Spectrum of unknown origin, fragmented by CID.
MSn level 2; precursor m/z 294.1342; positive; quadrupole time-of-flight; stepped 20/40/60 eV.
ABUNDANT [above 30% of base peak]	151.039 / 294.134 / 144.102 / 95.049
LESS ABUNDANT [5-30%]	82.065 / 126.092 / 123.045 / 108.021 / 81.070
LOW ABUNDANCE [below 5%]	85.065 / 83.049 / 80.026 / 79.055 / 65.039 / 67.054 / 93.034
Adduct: [M+H]+
Neutral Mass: 293.1263
Precursor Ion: C15H20NO5+
Fragments: 151.039 C8H7O3+; 144.102 C7H14NO2+; 126.092 C7H12NO+; 123.045 C7H7O2+; 108.021 C6H4O2+; 95.049 C6H7O+; 82.065 C5H8N+; 81.070 C6H9+
Formula: C15H19NO5
Rdbe: 7
Groups: carboxylic acid; amide; phenol; methoxy; benzene ring; piperidine
Smiles: COc1ccc(O)c(C(=O)N2CCC(CC(=O)O)CC2)c1
